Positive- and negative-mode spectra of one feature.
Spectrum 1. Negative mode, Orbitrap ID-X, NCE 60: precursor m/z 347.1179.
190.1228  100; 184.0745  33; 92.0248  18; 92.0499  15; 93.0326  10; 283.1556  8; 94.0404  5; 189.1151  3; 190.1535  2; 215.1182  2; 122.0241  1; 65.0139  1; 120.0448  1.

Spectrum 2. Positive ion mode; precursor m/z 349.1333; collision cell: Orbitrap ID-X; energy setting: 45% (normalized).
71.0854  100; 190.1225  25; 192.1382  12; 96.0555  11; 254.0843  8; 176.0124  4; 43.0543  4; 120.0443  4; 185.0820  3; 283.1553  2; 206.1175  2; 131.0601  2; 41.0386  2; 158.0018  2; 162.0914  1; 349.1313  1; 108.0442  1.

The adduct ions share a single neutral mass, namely 348.1252 from 347.1179 as [M-H]-; 348.1260 from 349.1333 as [M+H]+.
Question: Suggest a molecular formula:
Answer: C16H20N4O3S
Question: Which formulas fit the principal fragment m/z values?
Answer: from the [M-H]- precursor, 94.0404 C4H4N3-; 93.0326 C4H3N3-; 92.0499 C6H6N-; 92.0248 C4H2N3-
Question: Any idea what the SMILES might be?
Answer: CCC(C)(C)C(=O)Nc1ccc(S(=O)(=O)Nc2ncccn2)cc1
Question: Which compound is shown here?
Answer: 2,2-dimethyl-N-[4-(pyrimidin-2-ylsulfamoyl)phenyl]butanamide
